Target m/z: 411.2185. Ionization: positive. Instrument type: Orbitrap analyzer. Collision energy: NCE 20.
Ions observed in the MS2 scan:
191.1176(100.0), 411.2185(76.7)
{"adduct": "[M+H]+", "neutral_mass": "410.2118", "precursor_ion": "C23H28FN4O2+", "fragments": "191.1176 C11H15N2O+", "formula": "C23H27FN4O2", "rdbe": "12", "class": "Organoheterocyclic compounds > Pyridopyrimidines", "groups": "tertiary amine, benzene ring, piperidine, pyrimidine, aryl fluoride", "smiles": "Cc1nc2n(c(=O)c1CCN1CCC(c3noc4cc(F)ccc34)CC1)CCCC2", "name": "risperidone"}
